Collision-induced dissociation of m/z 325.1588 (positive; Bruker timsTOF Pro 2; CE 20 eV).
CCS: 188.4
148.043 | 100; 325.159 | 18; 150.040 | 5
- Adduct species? [M+H]+
- What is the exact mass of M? 324.1508
- Suggest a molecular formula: C16H24N2O3S
- What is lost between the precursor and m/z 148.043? C11H15NO
- What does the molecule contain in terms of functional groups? amide; sulfone; tertiary amine; benzene ring
- Structure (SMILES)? CCCCc1ccc(NC(=O)CN2CCS(=O)(=O)CC2)cc1
